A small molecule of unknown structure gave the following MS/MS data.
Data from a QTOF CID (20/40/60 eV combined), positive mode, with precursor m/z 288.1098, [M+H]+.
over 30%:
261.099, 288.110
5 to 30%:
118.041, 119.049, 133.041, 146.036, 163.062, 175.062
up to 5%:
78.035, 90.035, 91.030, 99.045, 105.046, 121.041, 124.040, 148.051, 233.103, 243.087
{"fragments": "175.062 C8H7N4O+, 133.041 C7H5N2O+, 91.030 C5H3N2+, 78.035 C5H4N+", "formula": "C13H13N5O3", "smiles": "O=C(NCC1(C(=O)O)CC1)c1ccc(-n2cncn2)nc1", "name": "1-({[6-(1H-1,2,4-triazol-1-yl)pyridin-3-yl]formamido}methyl)cyclopropane-1-carboxylic acid"}
